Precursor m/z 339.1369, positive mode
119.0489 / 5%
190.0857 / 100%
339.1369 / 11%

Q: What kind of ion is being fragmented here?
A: [M+H]+
Q: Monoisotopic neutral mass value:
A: 338.1300
Q: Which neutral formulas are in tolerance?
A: C16H22N2O4S (-1.2 ppm), C13H20F2N2O6 (+2.0 ppm), C13H23FN2O5S (-4.6 ppm); 35 CHNOPSFCl formulas within 5 ppm
Q: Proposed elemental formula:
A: C16H22N2O4S
Q: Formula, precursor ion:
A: C16H23N2O4S+
Q: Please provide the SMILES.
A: CSCCC(NC(=O)CCNC(=O)c1ccc(C)cc1)C(=O)O
Q: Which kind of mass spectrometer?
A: Orbitrap ID-X
Q: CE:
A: NCE 15
